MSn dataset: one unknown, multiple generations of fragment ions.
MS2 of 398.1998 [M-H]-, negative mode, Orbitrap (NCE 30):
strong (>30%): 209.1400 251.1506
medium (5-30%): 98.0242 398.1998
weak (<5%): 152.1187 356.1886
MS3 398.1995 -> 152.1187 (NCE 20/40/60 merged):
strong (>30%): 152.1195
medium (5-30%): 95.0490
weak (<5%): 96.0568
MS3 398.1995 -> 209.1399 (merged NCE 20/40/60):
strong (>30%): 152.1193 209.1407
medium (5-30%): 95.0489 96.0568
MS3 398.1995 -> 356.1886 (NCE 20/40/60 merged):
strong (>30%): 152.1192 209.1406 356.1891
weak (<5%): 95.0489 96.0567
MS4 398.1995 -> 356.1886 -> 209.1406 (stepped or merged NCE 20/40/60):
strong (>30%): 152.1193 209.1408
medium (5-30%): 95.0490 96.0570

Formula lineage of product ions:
C21H25FN5O2- -(C13H11FN2O2)-> C8H14N3-
C21H25FN5O2- -(C11H8FNO)-> C10H17N4O-
C21H25FN5O2- -(C2H2O)-> C19H23FN5O- -(C9H6FN)-> C10H17N4O-
FORMULA: C21H26FN5O2
SMILES: CC(=O)NC(Cc1c[nH]c2cc(F)ccc12)C(=O)Nc1cc(CC(C)(C)C)[nH]n1
